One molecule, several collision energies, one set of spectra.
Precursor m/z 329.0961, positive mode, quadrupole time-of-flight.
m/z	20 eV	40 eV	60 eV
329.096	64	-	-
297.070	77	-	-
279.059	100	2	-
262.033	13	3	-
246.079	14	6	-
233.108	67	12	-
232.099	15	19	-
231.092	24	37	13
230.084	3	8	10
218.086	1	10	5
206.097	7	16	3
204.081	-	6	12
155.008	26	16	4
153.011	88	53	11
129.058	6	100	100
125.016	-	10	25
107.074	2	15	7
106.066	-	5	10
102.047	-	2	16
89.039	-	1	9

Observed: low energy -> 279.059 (C16H11N2OS+) base peak; high energy -> 129.058 (C9H7N+) base peak.
adduct: [M+H]+
fragments: 297.070 C16H13N2O2S+, 279.059 C16H11N2OS+, 129.058 C9H7N+, 107.074 C7H9N+, 102.047 C8H6+
formula: C17H16N2O3S
smiles: COCc1cccc(NS(=O)(=O)c2cccc3ncccc23)c1
name: N-[3-(methoxymethyl)phenyl]quinoline-5-sulfonamide
